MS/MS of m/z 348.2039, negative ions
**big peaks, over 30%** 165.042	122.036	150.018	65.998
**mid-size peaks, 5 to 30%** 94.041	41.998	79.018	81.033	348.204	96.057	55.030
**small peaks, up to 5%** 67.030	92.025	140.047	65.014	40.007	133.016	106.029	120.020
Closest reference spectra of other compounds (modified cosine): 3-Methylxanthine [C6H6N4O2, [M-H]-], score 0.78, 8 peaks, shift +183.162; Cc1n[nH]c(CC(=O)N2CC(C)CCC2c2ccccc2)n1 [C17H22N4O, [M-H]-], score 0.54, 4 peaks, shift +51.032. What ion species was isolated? [M-H]-. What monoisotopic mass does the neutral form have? 349.2114. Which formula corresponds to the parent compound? C17H27N5O3. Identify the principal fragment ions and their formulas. 165.042 C6H5N4O2-, 150.018 C5H2N4O2-, 41.998 CNO-. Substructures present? amide, imidazole, pyrimidine. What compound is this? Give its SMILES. CC(C)CN(CC(C)C)C(=O)CCn1c(=O)c2[nH]cnc2n(C)c1=O. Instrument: Orbitrap ID-X, MSn scans merged into one pseudo-MS2. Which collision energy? merged NCE 20/40/45/60.
